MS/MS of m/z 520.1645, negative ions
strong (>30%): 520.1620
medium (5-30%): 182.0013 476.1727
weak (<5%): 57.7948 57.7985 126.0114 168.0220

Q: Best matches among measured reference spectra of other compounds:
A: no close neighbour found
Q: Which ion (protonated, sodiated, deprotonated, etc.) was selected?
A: [M-H]-
Q: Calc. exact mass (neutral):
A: 521.1717
Q: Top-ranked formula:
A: C28H28ClN3O5
Q: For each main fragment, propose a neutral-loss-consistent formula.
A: 476.1727 C27H27ClN3O3-, 182.0013 C8H5ClNO2-, 126.0114 C6H5ClN-
Q: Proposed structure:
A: O=C(COCC(=O)N1CCN(C(c2ccccc2)c2ccccc2)CC1)Nc1ccc(Cl)cc1C(=O)O
Q: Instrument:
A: Orbitrap ID-X
Q: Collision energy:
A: NCE 20%
